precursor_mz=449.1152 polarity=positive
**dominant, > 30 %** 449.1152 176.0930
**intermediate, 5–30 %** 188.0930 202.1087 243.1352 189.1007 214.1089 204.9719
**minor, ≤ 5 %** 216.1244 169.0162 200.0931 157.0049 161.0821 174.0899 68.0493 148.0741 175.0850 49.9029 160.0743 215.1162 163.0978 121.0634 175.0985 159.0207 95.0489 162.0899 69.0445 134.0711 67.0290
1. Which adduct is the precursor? [M+H]+
2. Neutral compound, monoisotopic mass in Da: 448.1084
3. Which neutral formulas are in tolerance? C15H20N4O12 (+0.3 ppm), C19H21ClN6O3S (-1.1 ppm), C16H19ClF2N6O5 (+1.3 ppm), C15H27F2N2O5PS2 (+2.7 ppm), C33H14F2 (+3.5 ppm); 169 CHNOPSFCl formulas within 5 ppm
4. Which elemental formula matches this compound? C19H21ClN6O3S
5. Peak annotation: 243.1352 C12H15N6+, 202.1087 C10H12N5+, 189.1007 C9H11N5+, 188.0930 C9H10N5+, 176.0930 C8H10N5+
6. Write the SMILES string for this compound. COc1ccc(S(=O)(=O)N2CCN(c3cc(-n4cccn4)nc(C)n3)CC2)cc1Cl
7. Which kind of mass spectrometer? Orbitrap ID-X
8. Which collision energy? stepped or merged NCE 20/45/60
